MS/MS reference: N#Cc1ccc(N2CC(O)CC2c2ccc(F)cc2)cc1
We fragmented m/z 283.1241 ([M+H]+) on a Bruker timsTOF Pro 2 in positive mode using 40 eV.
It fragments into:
109.045 100
155.062 84
131.061 71
147.061 58
116.050 58
127.055 55
146.053 53
143.061 51
129.045 37
102.035 29
161.072 25
132.069 22
169.077 15
119.061 14
130.041 13
105.058 11
142.052 11
104.051 9
89.040 9
115.055 8
